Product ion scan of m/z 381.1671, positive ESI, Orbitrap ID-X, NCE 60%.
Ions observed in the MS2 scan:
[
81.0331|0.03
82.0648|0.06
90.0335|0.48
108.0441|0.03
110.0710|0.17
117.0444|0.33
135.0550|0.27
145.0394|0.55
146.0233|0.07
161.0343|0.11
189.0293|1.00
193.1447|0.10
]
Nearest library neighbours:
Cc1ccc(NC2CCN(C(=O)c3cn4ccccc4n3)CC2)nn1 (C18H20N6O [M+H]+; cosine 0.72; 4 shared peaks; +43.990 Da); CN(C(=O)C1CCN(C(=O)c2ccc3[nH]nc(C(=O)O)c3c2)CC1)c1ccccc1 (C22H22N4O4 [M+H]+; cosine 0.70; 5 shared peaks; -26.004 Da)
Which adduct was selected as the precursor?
[M+H]+
Assigned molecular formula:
C19H20N6O3
Major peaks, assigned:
193.1447 C10H17N4+, 189.0293 C9H5N2O3+, 161.0343 C8H5N2O2+, 145.0394 C8H5N2O+, 135.0550 C7H7N2O+, 117.0444 C7H5N2+, 110.0710 C5H8N3+, 90.0335 C6H4N+
Substructure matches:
amide; benzene ring; piperidine
2D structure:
O=C(c1cccc(-c2noc(=O)[nH]2)c1)N1CCC(c2nnc3n2CCC3)CC1
